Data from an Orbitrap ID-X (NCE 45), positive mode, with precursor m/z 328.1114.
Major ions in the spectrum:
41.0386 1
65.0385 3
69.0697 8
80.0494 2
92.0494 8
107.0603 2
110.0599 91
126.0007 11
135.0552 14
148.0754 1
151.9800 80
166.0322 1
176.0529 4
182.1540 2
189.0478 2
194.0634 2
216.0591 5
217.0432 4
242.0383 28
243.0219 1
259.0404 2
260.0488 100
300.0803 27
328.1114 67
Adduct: [M+H]+
Formula: C17H17N3O2S
Precursor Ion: C17H18N3O2S+
Fragments: 260.0488 C12H10N3O2S+, 242.0383 C12H8N3OS+, 151.9800 C6H2NO2S+
Smiles: c12sccc1n(CC1CCC1)c(=O)n(Cc1ccccn1)c2=O
